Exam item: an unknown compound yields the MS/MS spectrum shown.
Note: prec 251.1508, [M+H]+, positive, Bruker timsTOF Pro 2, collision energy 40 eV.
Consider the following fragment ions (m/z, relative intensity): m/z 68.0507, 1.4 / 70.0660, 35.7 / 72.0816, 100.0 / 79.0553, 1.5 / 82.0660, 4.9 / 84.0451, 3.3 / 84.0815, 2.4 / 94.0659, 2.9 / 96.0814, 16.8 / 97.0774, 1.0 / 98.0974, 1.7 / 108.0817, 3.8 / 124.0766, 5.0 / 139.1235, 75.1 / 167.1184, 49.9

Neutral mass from [M+H]+: 251.1508 - 1.0073 = 250.1435 Da.
Considering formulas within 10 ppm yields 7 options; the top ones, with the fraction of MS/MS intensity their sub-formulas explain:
C12H18N4O2 +2.2 ppm, 100%
C9H19FN4O3 -2.4 ppm, 80%
C10H23N2O3P -4.4 ppm, 79%
C7H19ClN8 +5.6 ppm, 55%
Scoring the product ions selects C12H18N4O2 (mass error +2.2 ppm, RDBE 6).
Consistent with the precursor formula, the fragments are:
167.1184 C9H15N2O+, loss of C3H4N2O
139.1235 C8H15N2+, loss of C4H4N2O2
124.0766 C7H10NO+, loss of C5H9N3O
108.0817 C7H10N+, loss of C5H9N3O2
96.0814 C6H10N+, loss of C6H9N3O2
84.0451 C4H6NO+, loss of C8H13N3O
82.0660 C5H8N+, loss of C7H11N3O2
72.0816 C4H10N+, loss of C8H9N3O2
70.0660 C4H8N+, loss of C8H11N3O2; pyrrolinium (proline/pyrrolidine immonium)
Portions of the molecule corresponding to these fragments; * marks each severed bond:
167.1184 *CN(C)C1CCN(CC=C)C1=O
124.0766 *C1CCN(CC=C)C1=O
82.0660 *CCN(*)CC=C
72.0816 *CN(*)CC=C
Taken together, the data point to C=CCN1CCC(N(C)Cc2nnc(C)o2)C1=O (C12H18N4O2).
